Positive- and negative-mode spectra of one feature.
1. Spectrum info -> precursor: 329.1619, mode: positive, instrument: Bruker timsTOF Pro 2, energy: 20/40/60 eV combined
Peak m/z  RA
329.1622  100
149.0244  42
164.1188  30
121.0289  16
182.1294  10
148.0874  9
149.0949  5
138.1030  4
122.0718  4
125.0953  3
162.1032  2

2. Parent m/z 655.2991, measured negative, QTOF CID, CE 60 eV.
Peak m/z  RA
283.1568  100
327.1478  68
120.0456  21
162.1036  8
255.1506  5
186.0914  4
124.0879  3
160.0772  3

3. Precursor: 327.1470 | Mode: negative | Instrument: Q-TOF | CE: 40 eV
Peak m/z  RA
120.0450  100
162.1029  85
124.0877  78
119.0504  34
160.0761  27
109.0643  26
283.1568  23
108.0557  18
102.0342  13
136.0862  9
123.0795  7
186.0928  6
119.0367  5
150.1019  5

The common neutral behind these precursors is 328.1546 from 329.1619 as [M+H]+; 328.1532 from 655.2991 as [2M-H]-; 328.1543 from 327.1470 as [M-H]-.
Question: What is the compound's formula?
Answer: C17H20N4O3
Question: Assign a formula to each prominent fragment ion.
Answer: from the [M+H]+ precursor, 164.1188 C9H14N3+; 149.0244 C8H5O3+; 148.0874 C8H10N3+; 138.1030 C7H12N3+; 121.0289 C7H5O2+
Question: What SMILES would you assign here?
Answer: CC(C)c1nc2n(n1)CC(NC(=O)c1cccc(C(=O)O)c1)CC2
